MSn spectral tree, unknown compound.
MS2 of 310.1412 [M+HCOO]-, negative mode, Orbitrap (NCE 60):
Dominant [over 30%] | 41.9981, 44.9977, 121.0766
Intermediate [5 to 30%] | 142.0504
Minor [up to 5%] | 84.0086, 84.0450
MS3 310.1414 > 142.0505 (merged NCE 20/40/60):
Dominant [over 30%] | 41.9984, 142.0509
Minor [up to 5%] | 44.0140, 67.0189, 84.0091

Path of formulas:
C14H20N3O5- -(C8H12N2O2)-> C6H8NO3-
Formula: C13H19N3O3
Smiles: Cc1ccc(NC(=O)NC2(CO)CCOC2)c(C)n1
